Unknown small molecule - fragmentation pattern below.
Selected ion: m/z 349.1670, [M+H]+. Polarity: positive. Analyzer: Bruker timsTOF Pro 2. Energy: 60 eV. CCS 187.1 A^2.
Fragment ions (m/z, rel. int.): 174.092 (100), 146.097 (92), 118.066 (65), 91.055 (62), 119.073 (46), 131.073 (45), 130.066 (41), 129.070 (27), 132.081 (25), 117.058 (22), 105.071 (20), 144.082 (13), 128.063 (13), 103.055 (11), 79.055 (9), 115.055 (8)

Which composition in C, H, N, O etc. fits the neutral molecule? C20H20N4O2
Structure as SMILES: C#CCNC(=O)c1ccc(NCc2cccc(N3CCCC3=O)c2)nc1
